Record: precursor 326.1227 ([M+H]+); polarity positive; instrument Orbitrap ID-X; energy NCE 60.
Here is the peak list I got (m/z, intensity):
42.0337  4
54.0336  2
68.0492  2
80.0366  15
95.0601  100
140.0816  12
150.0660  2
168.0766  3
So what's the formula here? C14H14F3N5O. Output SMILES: CN(C)c1cnc(C(=O)N(CC(F)(F)F)c2ccccn2)cn1.
